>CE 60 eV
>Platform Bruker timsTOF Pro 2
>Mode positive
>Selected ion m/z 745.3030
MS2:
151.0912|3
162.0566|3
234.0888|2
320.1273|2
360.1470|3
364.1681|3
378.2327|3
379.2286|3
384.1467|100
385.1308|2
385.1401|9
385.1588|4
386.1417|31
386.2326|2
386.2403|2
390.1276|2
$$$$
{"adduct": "[2M+Na]+", "formula": "C19H24ClN3O2", "fragments": "162.0566 C9H8NO2+", "name": "(2S,3S)-N-[(3-chlorophenyl)methyl]-N-methyl-2-[1-(propan-2-yl)-1H-pyrazol-4-yl]oxolane-3-carboxamide", "smiles": "CC(C)n1cc(C2OCCC2C(=O)N(C)Cc2cccc(Cl)c2)cn1"}
